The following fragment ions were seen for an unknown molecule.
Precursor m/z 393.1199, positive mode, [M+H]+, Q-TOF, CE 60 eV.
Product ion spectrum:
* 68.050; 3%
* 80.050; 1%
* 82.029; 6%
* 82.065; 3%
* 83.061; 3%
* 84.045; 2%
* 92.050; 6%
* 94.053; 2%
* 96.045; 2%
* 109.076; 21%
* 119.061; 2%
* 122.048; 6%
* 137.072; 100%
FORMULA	C18H18F2N4O2S
SMILES	CCc1nn(C)cc1C(=O)Nc1nc(-c2ccc(OC(F)F)cc2)c(C)s1
